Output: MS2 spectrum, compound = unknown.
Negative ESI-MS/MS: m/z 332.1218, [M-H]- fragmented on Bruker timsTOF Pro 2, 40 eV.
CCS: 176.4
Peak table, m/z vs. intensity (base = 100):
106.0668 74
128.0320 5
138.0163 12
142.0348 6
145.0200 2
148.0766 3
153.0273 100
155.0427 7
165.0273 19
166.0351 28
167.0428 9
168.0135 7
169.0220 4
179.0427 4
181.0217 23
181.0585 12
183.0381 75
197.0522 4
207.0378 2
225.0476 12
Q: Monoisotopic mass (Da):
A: 333.1289
Q: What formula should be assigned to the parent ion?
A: C17H16F2N3O2-
Q: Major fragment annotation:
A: 183.0381 C8H5F2N2O-; 181.0217 C8H3F2N2O-; 166.0351 C8H4F2N2-; 153.0273 C7H3F2N2-; 106.0668 C7H8N-
Q: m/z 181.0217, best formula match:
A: C8H3F2N2O-
Q: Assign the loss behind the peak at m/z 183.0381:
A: C9H11NO
Q: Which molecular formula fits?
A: C17H17F2N3O2
Q: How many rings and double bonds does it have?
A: 10
Q: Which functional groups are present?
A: amide; aniline nitrogen; benzene ring; aryl fluoride
Q: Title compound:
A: 2-[(2-acetamido-4,5-difluorophenyl)amino]-N-(4-methylphenyl)acetamide
Q: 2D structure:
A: CC(=O)Nc1cc(F)c(F)cc1NCC(=O)Nc1ccc(C)cc1
